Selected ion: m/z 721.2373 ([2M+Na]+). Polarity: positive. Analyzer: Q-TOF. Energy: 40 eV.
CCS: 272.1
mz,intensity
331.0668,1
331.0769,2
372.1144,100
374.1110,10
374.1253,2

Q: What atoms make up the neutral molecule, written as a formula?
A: C20H19N3OS
Q: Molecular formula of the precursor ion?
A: C40H38N6NaO2S2+
Q: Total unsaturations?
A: 13
